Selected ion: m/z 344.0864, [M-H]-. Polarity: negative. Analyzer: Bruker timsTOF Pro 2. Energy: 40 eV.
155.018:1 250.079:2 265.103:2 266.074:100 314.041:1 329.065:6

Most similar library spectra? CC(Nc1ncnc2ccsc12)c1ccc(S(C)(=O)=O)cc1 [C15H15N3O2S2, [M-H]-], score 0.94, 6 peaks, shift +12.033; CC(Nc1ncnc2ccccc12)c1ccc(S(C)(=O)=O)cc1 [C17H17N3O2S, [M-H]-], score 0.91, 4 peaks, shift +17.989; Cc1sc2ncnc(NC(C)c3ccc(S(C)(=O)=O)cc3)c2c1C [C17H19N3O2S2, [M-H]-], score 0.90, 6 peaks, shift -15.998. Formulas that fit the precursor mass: C11H18ClF6NO2 (+1.9 ppm), C17H16FN3O2S (-3.0 ppm), C14H17F2N3O3S (-6.4 ppm), C9H21ClN5O5P (-9.3 ppm); 84 CHNOPSFCl formulas within 10 ppm. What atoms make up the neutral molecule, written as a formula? C17H16FN3O2S. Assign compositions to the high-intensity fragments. 329.065 C16H12FN3O2S-. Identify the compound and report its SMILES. CC(Nc1ncnc2c(F)cccc12)c1ccc(S(C)(=O)=O)cc1.
